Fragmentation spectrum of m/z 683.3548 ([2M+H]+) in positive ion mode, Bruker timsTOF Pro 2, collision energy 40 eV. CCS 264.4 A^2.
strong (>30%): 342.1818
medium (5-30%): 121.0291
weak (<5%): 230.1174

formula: C19H23N3O3
precursor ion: C38H47N6O6+
smiles: c1(C(C)C)noc(C23CCCC2CN(C(=O)c2cccc(O)c2)C3)n1
